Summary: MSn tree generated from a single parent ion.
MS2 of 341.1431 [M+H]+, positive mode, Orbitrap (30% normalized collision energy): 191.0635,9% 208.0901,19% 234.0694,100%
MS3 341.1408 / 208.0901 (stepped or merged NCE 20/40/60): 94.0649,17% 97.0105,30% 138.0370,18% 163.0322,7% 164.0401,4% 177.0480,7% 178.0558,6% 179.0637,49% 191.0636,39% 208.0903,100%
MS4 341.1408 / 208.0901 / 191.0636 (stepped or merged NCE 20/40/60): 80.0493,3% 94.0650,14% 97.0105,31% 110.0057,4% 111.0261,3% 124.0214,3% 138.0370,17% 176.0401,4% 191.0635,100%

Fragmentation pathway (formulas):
C18H21N4OS+, minus C8H7NO gives C10H14N3S+, minus H3N gives C10H11N2S+
formula: C18H20N4OS
smiles: Cc1ccccc1NC(=O)NCCc1nc(-c2cccs2)cn1C
